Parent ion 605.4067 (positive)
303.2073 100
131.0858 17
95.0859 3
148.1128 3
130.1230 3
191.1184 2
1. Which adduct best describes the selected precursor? [2M+H]+
2. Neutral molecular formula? C18H26N2O2
3. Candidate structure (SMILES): OCC1CCC(NC(=O)NC2CCc3ccccc3C2)CC1
4. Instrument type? Bruker timsTOF Pro 2
5. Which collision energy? 20/40/60 eV combined
6. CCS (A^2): 260.8
